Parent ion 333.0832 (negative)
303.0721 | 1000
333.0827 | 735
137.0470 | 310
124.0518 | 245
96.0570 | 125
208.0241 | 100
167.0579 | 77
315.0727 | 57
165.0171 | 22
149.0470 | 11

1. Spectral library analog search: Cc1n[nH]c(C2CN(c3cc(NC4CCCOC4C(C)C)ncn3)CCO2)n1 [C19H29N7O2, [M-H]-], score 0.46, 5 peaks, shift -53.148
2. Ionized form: [M-H]-
3. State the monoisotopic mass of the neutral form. 334.0900
4. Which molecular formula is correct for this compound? C15H15FN4O2S
5. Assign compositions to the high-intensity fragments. 303.0721 C14H12FN4OS-, 137.0470 C5H5N4O-, 124.0518 C5H6N3O-
6. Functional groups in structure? amide, alcohol, benzene ring, thiophene, aryl fluoride
7. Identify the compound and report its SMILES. Cc1nc(C(CO)NC(=O)c2sc3cccc(F)c3c2C)n[nH]1
8. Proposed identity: 4-fluoro-N-[(1S)-2-hydroxy-1-(5-methyl-1H-1,2,4-triazol-3-yl)ethyl]-3-methyl-1-benzothiophene-2-carboxamide
9. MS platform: Bruker timsTOF Pro 2
10. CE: 20 eV
11. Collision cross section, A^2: 250.0
